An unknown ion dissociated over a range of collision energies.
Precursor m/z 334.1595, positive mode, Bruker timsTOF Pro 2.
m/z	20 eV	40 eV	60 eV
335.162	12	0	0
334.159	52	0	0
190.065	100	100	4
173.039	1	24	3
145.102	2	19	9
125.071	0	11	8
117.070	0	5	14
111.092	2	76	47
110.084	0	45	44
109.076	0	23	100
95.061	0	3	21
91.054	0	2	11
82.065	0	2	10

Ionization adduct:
[M+H]+
From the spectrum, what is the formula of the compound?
C17H23N3O2S
SMILES:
Cc1nn(C)c(C)c1S(=O)(=O)NC1CC(C)(C)c2ccccc21
